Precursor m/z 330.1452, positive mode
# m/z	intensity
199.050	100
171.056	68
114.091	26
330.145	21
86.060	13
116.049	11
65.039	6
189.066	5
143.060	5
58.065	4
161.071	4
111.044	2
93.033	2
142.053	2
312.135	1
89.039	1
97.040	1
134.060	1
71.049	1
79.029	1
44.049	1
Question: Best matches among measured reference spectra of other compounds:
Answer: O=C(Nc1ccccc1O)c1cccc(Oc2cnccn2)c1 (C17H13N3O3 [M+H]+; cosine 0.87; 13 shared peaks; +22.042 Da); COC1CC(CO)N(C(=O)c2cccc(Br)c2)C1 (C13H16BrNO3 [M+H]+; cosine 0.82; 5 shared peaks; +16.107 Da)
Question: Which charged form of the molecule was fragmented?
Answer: [M+H]+
Question: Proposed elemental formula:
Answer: C17H19N3O4
Question: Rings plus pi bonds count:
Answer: 10
Question: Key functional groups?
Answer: amide, alcohol, benzene ring, morpholine
Question: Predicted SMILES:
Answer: O=C(c1cccc(Oc2cnccn2)c1)N1CCOCC1CCO
Question: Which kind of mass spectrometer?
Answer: Orbitrap ID-X
Question: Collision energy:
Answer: merged NCE 20/30/60
